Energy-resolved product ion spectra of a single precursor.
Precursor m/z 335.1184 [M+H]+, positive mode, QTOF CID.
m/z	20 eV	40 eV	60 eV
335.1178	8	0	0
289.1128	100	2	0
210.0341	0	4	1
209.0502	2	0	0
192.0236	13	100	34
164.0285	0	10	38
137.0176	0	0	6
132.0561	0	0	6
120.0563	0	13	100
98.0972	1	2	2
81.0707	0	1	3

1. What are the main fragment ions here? 289.1128 C14H17N4OS+; 192.0236 C8H6N3OS+; 164.0285 C7H6N3S+
2. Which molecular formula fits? C15H18N4O3S
3. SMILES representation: Cn1cc(-c2nc(C(=O)NC3(C(=O)O)CCCCC3)cs2)cn1
